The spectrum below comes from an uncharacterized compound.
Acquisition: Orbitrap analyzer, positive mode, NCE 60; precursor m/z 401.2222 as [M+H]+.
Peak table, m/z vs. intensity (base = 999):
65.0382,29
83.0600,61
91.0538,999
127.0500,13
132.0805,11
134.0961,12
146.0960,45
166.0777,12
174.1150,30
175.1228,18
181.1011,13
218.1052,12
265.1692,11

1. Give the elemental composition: C26H28N2O2
2. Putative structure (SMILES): O=C(OCc1ccccc1)C1CN(Cc2ccccc2)CCN1Cc1ccccc1
